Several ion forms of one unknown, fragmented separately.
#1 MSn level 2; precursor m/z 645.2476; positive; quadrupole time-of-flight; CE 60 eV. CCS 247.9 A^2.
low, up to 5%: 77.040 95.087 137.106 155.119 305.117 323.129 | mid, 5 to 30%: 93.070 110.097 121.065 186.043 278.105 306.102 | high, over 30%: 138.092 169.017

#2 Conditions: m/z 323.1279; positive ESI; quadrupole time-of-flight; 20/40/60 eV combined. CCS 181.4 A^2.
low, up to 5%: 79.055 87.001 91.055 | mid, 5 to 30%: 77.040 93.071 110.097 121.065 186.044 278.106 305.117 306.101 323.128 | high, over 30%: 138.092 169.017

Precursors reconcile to 322.1202 from 645.2476 as [2M+H]+; 322.1206 from 323.1279 as [M+H]+.
formula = C15H19ClN4O2
fragments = from the [2M+H]+ precursor, 186.043 C7H9ClN3O+; 169.017 C7H6ClN2O+; 138.092 C8H12NO+; 121.065 C8H9O+; 110.097 C7H12N+
smiles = O=C1CCC(NC(=O)c2[nH]nc(C3CC3)c2Cl)C(C2CC2)N1
